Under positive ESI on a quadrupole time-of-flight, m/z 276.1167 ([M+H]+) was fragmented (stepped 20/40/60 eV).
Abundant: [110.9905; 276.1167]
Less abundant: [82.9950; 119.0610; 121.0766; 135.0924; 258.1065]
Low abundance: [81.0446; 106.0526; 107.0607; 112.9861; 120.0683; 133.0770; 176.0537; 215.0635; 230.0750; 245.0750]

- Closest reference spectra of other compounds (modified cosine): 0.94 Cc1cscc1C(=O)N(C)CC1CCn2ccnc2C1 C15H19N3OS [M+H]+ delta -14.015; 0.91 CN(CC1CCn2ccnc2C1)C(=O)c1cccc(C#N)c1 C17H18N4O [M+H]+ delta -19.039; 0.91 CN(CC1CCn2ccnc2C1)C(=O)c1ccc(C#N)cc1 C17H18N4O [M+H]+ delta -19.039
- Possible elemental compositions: C14H17N3OS (+0.7 ppm), C13H19ClFNO2 (+2.1 ppm), C11H18FN3O2S (-3.5 ppm), C11H15F2N3O3 (+4.6 ppm), C7H14FN9S (+6.3 ppm); 25 CHNOPSFCl formulas within 10 ppm
- Molecular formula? C14H17N3OS
- Can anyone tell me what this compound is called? N-({5H,6H,7H,8H-imidazo[1,2-a]pyridin-7-yl}methyl)-N-methylthiophene-3-carboxamide
- Give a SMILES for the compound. C1CC(CN(C)C(=O)c2ccsc2)Cc2nccn21
